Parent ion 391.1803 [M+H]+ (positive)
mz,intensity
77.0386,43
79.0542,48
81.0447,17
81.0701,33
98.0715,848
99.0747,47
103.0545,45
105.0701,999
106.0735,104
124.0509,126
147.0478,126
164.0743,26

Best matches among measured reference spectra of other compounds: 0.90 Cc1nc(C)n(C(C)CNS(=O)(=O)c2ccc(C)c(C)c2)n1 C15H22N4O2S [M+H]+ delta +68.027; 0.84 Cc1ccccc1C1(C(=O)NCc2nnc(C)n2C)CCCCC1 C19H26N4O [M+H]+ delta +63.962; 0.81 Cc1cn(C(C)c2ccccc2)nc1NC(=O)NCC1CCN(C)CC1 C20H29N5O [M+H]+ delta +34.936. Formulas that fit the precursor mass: C19H26N4O3S (+1.2 ppm), C17H28FN2O5P (+2.7 ppm), C15H32ClFN2O4S (-6.4 ppm); 105 CHNOPSFCl formulas within 10 ppm. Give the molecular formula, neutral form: C19H26N4O3S. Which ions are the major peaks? 147.0478 C6H11O2S+; 124.0509 C5H6N3O+; 105.0701 C8H9+; 103.0545 C8H7+; 98.0715 C4H8N3+; 81.0701 C6H9+; 79.0542 C6H7+; 77.0386 C6H5+. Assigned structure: Cc1cn(C(C)c2ccccc2)nc1NC(=O)NCC1CCS(=O)(=O)CC1. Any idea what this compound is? 1-[(1,1-dioxo-1lambda6-thian-4-yl)methyl]-3-[4-methyl-1-(1-phenylethyl)-1H-pyrazol-3-yl]urea. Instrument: Bruker timsTOF Pro 2. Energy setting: 40 eV. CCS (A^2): 196.8.
